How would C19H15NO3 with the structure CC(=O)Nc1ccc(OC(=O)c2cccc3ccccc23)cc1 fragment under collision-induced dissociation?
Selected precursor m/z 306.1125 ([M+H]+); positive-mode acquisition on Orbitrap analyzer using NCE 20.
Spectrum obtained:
#Product m/z	Abund
105.069	0.09
146.060	0.07
155.049	1.00
174.055	0.18
306.113	0.11
